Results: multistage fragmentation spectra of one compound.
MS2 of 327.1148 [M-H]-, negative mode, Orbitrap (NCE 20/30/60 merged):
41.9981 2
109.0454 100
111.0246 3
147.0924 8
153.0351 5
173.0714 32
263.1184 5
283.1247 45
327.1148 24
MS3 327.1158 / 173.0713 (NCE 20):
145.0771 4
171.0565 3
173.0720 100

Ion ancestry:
C18H16FN2O3-, minus C8H7FO2 gives C10H9N2O-
Write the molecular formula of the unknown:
C18H17FN2O3
SMILES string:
O=C(Cc1ccc(F)cc1)NCc1ccc(C(=O)O)c(C2CC2)n1
